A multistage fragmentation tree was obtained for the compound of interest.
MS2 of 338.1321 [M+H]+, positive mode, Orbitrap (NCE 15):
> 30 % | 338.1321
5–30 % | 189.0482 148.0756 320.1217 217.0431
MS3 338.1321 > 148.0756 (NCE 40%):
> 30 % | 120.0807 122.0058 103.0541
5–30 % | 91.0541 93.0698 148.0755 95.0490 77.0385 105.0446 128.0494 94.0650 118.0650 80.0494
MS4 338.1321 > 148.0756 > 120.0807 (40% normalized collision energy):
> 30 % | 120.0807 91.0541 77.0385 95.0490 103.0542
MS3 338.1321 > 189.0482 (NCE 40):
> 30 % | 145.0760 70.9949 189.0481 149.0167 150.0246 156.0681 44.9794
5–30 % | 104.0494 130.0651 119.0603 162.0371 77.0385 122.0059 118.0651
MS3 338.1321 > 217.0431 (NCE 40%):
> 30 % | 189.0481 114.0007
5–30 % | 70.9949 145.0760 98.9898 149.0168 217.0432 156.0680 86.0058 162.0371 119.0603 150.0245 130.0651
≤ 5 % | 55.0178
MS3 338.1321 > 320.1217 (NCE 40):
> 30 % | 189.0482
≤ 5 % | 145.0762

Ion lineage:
C19H20N3OS+ -(C10H10N2S)-> C9H10NO+ -(CO)-> C8H10N+
C19H20N3OS+ -(C9H11NO)-> C10H9N2S+
C19H20N3OS+ -(C8H11N)-> C11H9N2OS+
C19H20N3OS+ -(H2O)-> C19H18N3S+
1. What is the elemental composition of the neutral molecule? C19H19N3OS
2. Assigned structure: Cc1cccc(NC(=O)Cc2csc(Nc3ccccc3)n2)c1C
